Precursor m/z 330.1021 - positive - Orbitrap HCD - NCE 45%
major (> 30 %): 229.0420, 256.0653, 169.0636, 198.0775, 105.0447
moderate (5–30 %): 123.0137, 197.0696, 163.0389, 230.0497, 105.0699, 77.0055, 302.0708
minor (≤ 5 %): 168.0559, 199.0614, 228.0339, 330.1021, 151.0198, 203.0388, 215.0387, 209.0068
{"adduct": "[M+H]+", "formula": "C15H15N5O2S", "smiles": "CCOC(=O)C(C)Sc1ccc2nnc(-c3cccnc3)n2n1"}
